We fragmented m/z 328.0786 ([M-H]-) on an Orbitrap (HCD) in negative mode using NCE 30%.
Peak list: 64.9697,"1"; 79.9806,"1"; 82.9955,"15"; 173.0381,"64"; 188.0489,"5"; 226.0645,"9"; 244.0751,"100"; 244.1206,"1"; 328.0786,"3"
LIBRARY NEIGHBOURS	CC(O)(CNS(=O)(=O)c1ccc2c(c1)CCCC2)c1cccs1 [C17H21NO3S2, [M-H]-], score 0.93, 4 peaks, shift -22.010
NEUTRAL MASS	329.0868
CANDIDATE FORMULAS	C21H12FNO2 (+2.0 ppm), C13H22ClF2NS2 (+2.6 ppm), C13H19N3O3S2 (-2.8 ppm); 34 CHNOPSFCl formulas within 5 ppm
FORMULA	C13H19N3O3S2
SMILES	c1(C)nn(C)c(C)c1S(=O)(=O)NCC(C)(O)c1cccs1
